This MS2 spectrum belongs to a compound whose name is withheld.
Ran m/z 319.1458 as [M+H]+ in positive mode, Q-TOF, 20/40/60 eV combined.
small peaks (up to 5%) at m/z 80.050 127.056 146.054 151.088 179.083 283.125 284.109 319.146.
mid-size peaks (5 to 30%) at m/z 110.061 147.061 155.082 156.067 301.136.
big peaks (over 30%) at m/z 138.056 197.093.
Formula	C17H19FN2O3
Smiles	CCCc1nc(C(=O)N2CC(O)CC2c2cccc(F)c2)co1
